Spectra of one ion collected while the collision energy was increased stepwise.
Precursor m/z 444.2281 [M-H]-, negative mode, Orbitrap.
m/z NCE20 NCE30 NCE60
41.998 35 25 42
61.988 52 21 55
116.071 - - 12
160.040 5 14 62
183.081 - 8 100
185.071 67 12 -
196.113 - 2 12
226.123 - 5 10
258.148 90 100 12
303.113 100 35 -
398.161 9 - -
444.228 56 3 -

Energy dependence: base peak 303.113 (C19H15N2O2-) at low CE -> 183.081 (C13H11O-) at high CE.
Formula	C27H31N3O3
Class	Isoquinolones and derivatives
Smiles	COCCN1C(=O)c2ccccc2C(C(=O)NCCc2c[nH]c3ccccc23)C12CCCC2
